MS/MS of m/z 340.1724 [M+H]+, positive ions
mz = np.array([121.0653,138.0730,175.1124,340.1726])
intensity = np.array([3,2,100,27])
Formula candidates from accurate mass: C13H29N3O3S2 (+0.3 ppm), C18H23F2NO3 (+1.5 ppm), C15H24F3NO4 (-1.8 ppm), C24H21NO (+8.3 ppm); 34 CHNOPSFCl formulas within 10 ppm. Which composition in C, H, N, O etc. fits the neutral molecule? C18H23F2NO3. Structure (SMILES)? COc1cccc(C2(C(=O)N3CCC(OC(F)F)C3)CCCC2)c1. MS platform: Bruker timsTOF Pro 2. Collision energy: 20 eV. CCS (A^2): 175.3.
